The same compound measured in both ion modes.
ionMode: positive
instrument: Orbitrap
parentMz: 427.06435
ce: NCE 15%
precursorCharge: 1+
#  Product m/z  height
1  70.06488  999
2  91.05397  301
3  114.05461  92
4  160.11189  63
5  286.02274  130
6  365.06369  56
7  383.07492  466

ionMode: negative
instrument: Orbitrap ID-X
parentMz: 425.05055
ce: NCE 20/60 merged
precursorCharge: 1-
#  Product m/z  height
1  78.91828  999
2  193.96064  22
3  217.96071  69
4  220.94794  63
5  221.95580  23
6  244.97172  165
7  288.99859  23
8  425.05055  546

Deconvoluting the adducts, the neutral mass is 426.0571 from 427.06435 as [M+H]+; 426.0578 from 425.05055 as [M-H]-.
Give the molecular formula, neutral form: C21H19BrN2O3
For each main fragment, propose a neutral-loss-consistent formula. from the [M+H]+ precursor, 383.07492 C20H20BrN2O+, 160.11189 C11H14N+, 114.05461 C5H8NO2+, 91.05397 C7H7+, 70.06488 C4H8N+
Name: benzyl 2-(5-bromo-1H-indole-3-carbonyl)pyrrolidine-1-carboxylate
Structure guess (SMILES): O=C(c1c[nH]c2ccc(Br)cc12)C1CCCN1C(=O)OCc1ccccc1
